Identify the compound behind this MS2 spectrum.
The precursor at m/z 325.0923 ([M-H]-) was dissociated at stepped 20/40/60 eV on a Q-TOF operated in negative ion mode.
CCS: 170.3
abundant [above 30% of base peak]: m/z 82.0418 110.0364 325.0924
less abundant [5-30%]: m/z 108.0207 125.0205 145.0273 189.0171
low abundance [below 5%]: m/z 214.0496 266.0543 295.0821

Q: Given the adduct [M-H]-, what is the neutral mass? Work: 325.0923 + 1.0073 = 326.0996 Da.
Mass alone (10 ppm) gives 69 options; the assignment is C14H13F3N4O2, error +1.6 ppm, RDBE 9.
Top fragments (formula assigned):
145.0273 C7H4F3-, loss of C7H8N4O2
125.0205 C7H3F2-, loss of C7H9FN4O2
110.0364 C4H4N3O-, loss of C10H8F3NO
108.0207 C4H2N3O-, loss of C10H10F3NO
Pieces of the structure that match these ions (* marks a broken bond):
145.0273 *c1ccc(C(F)F)c(F)c1
110.0364 *OCC(*)c1nc[nH]n1
108.0207 *OCC(*)c1nc[nH]n1
Structure: O=C(c1ccc(C(F)F)c(F)c1)N1CCOCC1c1nc[nH]n1 (C14H13F3N4O2).
